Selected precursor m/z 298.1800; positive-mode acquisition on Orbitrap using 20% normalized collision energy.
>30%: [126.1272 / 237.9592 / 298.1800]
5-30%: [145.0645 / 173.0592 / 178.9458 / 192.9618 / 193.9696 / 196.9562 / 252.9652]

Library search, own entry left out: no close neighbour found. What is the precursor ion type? [M+H-H2O]+. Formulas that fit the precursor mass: C17H27F2NS (+0.2 ppm), C19H25NO3 (-0.5 ppm), C11H27ClFN5O2 (-1.4 ppm), C12H25N7OS (-2.7 ppm), C14H25F4NO2 (+3.6 ppm); 12 CHNOPSFCl formulas within 5 ppm. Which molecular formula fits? C19H25NO3. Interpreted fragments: 173.0592 C11H9O2+, 145.0645 C10H9O+, 126.1272 C8H16N+. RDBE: 8. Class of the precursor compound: Phenylpropanoic acids. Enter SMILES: O=C(O)C(CC(=O)N1CC2CCCCC2C1)Cc1ccccc1. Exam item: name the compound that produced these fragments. Mitiglinide.
